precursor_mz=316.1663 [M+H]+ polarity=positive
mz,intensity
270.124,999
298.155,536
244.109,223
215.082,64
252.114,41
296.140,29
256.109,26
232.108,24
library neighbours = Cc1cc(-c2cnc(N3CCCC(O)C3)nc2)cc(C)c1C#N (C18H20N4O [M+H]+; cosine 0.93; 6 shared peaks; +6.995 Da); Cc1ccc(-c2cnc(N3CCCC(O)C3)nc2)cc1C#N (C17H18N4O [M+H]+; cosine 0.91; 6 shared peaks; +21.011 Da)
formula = C17H21N3O3
fragments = 298.155 C17H20N3O2+; 270.124 C15H16N3O2+; 252.114 C15H14N3O+; 244.109 C13H14N3O2+; 215.082 C12H11N2O2+
neutral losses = H2O (water) to 298.155
smiles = c1nc(N2CCCC(O)C2)ncc1-c1ccc(CO)c(CO)c1
instrument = Bruker timsTOF Pro 2
collision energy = 40 eV
ccs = 182.7
